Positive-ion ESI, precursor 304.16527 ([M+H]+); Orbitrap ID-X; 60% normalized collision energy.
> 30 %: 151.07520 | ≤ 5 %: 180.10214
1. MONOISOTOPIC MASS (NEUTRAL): 303.1583
2. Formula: C16H21N3O3
3. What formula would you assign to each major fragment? 151.07520 C9H11O2+
4. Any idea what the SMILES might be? O(C)c1ccc(CC(=O)NCCCn2ccnc2)cc1OC
